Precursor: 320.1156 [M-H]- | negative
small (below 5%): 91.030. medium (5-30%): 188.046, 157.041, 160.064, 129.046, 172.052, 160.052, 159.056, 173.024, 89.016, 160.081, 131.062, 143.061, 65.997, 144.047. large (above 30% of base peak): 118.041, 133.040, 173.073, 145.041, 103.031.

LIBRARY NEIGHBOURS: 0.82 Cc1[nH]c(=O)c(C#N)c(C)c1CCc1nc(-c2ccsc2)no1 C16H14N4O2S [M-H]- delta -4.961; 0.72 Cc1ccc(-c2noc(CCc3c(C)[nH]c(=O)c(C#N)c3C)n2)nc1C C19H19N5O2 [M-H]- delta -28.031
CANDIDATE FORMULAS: C17H15N5O2 (+0.9 ppm), C9H16F5N5O2 (+1.4 ppm), C16H20ClN3O2 (-4.8 ppm), C10H20N5O5P (+8.3 ppm); 46 CHNOPSFCl formulas within 10 ppm
FORMULA: C17H15N5O2
RDBE: 13
GROUPS: nitrile, pyridine
SMILES: Cc1[nH]c(=O)c(C#N)c(C)c1CCc1nc(-c2ccccn2)no1
INSTRUMENT: Bruker timsTOF Pro 2
COLLISION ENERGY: 60 eV
CCS: 183.8
